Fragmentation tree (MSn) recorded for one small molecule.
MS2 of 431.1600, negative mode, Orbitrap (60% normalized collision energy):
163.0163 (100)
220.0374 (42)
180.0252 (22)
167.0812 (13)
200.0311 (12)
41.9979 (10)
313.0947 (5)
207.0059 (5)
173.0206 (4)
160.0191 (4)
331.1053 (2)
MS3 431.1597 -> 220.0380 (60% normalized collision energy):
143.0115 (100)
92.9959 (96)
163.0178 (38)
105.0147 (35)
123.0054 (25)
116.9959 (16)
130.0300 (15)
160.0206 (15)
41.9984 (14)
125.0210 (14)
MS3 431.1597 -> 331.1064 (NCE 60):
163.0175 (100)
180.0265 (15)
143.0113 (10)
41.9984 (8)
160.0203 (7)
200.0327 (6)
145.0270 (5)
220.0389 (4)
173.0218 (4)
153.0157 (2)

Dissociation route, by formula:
C20H23F4N2O4- -(C8H18FNO4)-> C12H5F3N-
1. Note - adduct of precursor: [M-H]-
2. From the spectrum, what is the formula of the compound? C20H24F4N2O4
3. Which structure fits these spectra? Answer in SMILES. CC(C)(C)OC(=O)N1CCC(C(=O)NCC(=O)c2ccc(F)c(C(F)(F)F)c2)CC1
